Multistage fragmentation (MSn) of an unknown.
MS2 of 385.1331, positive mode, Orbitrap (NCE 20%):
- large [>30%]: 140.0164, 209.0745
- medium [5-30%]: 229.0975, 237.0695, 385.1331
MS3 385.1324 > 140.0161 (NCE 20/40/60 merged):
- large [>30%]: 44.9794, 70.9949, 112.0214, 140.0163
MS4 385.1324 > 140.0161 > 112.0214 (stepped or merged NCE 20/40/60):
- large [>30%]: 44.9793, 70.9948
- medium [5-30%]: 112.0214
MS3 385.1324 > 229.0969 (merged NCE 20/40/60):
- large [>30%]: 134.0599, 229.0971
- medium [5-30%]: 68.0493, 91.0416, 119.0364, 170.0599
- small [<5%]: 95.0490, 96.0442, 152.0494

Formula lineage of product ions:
C19H21N4O3S+ -(C13H15N3O2)-> C6H6NOS+ -(CO)-> C5H6NS+
C19H21N4O3S+ -(C6H8N2OS)-> C13H13N2O2+
Q: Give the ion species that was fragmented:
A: [M+H]+
Q: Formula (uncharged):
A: C19H20N4O3S
Q: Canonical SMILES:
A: COc1ccc(-c2noc(C3CCCN3C(=O)c3sc(C)nc3C)n2)cc1
Q: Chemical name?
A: 5-[1-(2,4-DIMETHYL-1,3-THIAZOLE-5-CARBONYL)PYRROLIDIN-2-YL]-3-(4-METHOXYPHENYL)-1,2,4-OXADIAZOLE
